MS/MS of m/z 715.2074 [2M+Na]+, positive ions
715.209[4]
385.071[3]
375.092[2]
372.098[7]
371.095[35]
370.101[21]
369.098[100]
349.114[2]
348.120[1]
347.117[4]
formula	C18H19ClN2O3
instrument	Bruker timsTOF Pro 2
collision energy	20 eV
ccs	258.4
